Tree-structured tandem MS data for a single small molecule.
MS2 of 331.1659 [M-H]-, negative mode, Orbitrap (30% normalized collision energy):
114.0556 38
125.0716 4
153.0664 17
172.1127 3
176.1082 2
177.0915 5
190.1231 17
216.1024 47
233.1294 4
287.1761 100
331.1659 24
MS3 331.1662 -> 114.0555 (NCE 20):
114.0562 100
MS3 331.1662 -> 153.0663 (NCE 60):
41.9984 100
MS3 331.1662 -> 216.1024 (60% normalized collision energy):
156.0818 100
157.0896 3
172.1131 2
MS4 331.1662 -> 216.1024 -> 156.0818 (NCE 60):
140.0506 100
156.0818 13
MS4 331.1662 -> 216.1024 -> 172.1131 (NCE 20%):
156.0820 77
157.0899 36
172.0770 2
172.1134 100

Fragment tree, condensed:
C18H23N2O4- -(C13H15NO2)-> C5H8NO2-
C18H23N2O4- -(C11H14O2)-> C7H9N2O2-
C18H23N2O4- -(C5H9NO2)-> C13H14NO2- -(C2H4O2)-> C11H10N-
C18H23N2O4- -(C5H9NO2)-> C13H14NO2- -(CO2)-> C12H14N-
{"formula": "C18H24N2O4", "smiles": "CC(C)(C)c1ccc(C(=O)NCC(=O)NC(C(=O)O)C2CC2)cc1", "name": "2-{2-[(4-tert-butylphenyl)formamido]acetamido}-2-cyclopropylacetic acid"}
